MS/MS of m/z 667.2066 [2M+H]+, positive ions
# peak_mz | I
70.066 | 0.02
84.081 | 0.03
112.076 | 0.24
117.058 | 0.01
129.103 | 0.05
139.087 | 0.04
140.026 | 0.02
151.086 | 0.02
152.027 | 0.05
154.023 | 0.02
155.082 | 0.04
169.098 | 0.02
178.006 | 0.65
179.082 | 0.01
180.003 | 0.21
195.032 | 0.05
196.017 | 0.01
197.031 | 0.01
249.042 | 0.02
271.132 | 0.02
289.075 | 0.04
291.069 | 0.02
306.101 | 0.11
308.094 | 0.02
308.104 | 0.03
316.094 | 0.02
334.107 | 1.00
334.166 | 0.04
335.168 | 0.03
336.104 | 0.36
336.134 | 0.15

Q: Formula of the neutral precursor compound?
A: C15H16ClN5O2
Q: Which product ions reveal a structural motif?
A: 84.081 = tetrahydropyridinium (piperidine type)
Q: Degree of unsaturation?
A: 10
Q: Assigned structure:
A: CC1NC(=O)CCC1NC(=O)c1cn(-c2ccccc2Cl)nn1
Q: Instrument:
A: Bruker timsTOF Pro 2
Q: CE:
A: 20/40/60 eV combined
Q: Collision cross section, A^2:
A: 248.3
